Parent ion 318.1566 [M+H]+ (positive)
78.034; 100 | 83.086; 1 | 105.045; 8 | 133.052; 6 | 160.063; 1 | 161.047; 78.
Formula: C15H19N5O3
Fragments: 161.047 C7H5N4O+, 133.052 C6H5N4+
Smiles: Cn1nnc2c(C(=O)N(CC(=O)O)C3CCCCC3)ccnc21
Instrument: Bruker timsTOF Pro 2
Collision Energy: 60 eV
Ccs: 168.8
